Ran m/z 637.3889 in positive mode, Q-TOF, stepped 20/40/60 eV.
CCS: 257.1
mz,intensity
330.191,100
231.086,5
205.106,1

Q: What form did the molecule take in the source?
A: [2M+Na]+
Q: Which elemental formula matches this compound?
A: C15H25N5O2
Q: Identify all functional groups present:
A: amide; urea; pyrazole
Q: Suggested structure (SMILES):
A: C(CCC(=O)Nc1ccn(C)n1)NC(=O)NC1CCCCC1
Q: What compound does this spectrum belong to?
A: 4-[(cyclohexylcarbamoyl)amino]-N-(1-methyl-1H-pyrazol-3-yl)butanamide
